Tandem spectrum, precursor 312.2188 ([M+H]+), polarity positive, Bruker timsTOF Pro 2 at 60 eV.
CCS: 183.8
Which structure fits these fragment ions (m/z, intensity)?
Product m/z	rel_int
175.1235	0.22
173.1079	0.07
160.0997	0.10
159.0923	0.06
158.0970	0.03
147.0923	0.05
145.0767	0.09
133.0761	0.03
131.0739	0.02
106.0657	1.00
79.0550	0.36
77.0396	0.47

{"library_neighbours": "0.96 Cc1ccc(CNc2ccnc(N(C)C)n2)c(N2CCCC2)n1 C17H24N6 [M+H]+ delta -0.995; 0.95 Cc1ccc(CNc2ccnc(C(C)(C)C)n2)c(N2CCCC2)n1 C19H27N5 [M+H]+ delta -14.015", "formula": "C18H25N5", "fragments": "175.1235 C11H15N2+; 160.0997 C10H12N2+; 145.0767 C9H9N2+; 106.0657 C7H8N+; 77.0396 C6H5+", "smiles": "C1CCN(c2nc(C)ccc2CNc2ccnc(C(C)C)n2)C1"}
